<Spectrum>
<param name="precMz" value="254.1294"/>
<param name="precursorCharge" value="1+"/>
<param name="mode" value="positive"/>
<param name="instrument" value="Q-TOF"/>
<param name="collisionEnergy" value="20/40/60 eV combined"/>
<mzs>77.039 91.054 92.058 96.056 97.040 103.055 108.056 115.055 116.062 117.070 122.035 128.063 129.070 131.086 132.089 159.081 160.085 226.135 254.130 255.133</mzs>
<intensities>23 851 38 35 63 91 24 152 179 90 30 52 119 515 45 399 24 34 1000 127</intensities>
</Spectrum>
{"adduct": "[M+H]+", "formula": "C15H15N3O", "smiles": "O=C(Nc1cnccn1)C1(Cc2ccccc2)CC1", "name": "1-benzyl-N-(pyrazin-2-yl)cyclopropane-1-carboxamide"}
